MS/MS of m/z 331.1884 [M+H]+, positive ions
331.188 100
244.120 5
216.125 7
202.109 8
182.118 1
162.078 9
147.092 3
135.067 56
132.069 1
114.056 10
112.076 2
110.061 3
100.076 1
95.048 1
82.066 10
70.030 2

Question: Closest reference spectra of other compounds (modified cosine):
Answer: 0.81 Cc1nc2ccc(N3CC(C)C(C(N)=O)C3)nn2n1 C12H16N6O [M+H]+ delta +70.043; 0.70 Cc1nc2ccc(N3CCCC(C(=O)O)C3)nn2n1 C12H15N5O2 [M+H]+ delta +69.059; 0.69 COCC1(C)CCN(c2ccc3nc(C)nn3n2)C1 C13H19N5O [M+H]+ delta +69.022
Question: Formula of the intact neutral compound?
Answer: C16H22N6O2
Question: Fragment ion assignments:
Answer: 135.067 C6H7N4+; 114.056 C5H8NO2+; 82.066 C5H8N+
Question: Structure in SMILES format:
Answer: Cc1nc2ccc(N3CC(C)C(C(=O)N4CCOCC4)C3)nn2n1
Question: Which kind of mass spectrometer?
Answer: Bruker timsTOF Pro 2
Question: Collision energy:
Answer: 40 eV
Question: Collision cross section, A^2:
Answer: 184.9
